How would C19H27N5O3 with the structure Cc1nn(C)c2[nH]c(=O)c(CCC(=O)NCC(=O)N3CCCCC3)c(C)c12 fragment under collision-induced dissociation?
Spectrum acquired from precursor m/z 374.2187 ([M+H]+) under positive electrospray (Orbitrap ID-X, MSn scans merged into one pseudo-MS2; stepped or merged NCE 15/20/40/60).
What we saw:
86.0963 (36), 143.1178 (59), 162.1025 (5), 190.0974 (100), 204.1131 (5), 232.1081 (37), 289.1297 (15), 374.2177 (6)
